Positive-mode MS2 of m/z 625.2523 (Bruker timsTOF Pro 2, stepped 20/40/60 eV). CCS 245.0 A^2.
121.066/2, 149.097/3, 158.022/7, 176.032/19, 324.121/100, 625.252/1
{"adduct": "[2M+Na]+", "neutral_mass": "301.1314", "formula": "C17H19NO4", "precursor_ion": "C34H38N2NaO8+", "fragments": "324.121 C17H19NNaO4+, 176.032 C7H7NNaO3+, 158.022 C7H5NNaO2+, 149.097 C10H13O+", "groups": "ester; methoxy; benzene ring; pyridine", "smiles": "COc1ccc(C(C)COC(=O)c2ccc(C)[nH]c2=O)cc1"}
